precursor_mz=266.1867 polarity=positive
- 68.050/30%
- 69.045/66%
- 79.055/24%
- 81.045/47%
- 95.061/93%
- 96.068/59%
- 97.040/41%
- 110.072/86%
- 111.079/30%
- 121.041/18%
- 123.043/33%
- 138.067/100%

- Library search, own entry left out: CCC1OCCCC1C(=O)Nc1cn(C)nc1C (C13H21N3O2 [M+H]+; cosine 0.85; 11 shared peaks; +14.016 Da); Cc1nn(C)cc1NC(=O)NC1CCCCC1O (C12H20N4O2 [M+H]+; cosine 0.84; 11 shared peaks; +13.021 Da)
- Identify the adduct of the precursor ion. [M+H]+
- Neutral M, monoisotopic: 265.1790
- Write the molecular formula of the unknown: C14H23N3O2
- Precursor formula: C14H24N3O2+
- Tentative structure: Cc1nn(C)cc1NC(=O)C1CCCOC1C(C)C
- Name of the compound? N-(1,3-dimethyl-1H-pyrazol-4-yl)-2-(propan-2-yl)oxane-3-carboxamide
- MS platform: Bruker timsTOF Pro 2
- Collision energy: 60 eV
- CCS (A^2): 169.4
